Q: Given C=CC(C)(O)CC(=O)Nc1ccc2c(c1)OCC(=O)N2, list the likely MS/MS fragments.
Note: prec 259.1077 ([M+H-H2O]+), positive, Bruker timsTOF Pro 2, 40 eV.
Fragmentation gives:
80.049 <15%> = C5H6N+,
107.061 <27%> = C6H7N2+,
108.044 <5%> = C6H6NO+,
135.056 <100%> = C7H7N2O+,
163.051 <58%> = C8H7N2O2+
Ion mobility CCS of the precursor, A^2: 161.8
